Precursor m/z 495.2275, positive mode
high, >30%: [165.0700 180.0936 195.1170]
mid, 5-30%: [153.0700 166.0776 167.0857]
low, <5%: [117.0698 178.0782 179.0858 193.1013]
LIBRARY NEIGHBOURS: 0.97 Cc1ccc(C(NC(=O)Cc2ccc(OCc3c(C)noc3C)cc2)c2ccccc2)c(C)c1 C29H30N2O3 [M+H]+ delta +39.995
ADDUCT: [M+H]+
CANDIDATE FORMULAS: C31H30N2O4 (-0.7 ppm), C13H35FN10O5S2 (-3.1 ppm), C22H38O10S (+3.3 ppm), C20H31F4N6O2P (+4.0 ppm); 137 CHNOPSFCl formulas within 5 ppm
FORMULA: C31H30N2O4
SMILES: Cc1ccc(C(NC(=O)Cc2ccc3oc(C(O)c4c(C)noc4C)cc3c2)c2ccccc2)c(C)c1
INSTRUMENT: Orbitrap ID-X
COLLISION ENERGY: 60% (normalized)
